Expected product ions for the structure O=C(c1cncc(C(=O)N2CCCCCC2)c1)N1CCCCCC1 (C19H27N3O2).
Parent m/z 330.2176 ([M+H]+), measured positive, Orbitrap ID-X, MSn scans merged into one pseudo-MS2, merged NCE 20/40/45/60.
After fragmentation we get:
(51.0229,0.17) C4H3+
(53.0022,0.09) C3HO+
(55.0542,0.07) C4H7+
(78.0338,0.08) C5H4N+
(79.0178,0.12) C5H3O+
(98.0963,0.65) C6H12N+
(106.0286,0.15) C6H4NO+
(107.0126,0.16)
(134.0235,0.74) C7H4NO2+
(136.0392,0.12) C7H6NO2+
(136.1119,0.13)
(205.1338,0.05) C12H17N2O+
(231.1131,0.20) C13H15N2O2+
(233.1287,0.13) C13H17N2O2+
(251.1394,0.06)
(330.2177,1.00) C19H28N3O2+
